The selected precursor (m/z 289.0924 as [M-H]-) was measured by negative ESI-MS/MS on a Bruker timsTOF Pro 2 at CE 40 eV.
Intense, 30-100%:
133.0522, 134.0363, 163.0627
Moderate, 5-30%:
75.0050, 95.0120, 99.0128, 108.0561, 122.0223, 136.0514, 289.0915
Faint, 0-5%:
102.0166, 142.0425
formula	C11H13F3N4O2
smiles	COC1(C(F)(F)F)CN(C(=O)Nc2ccnnc2C)C1
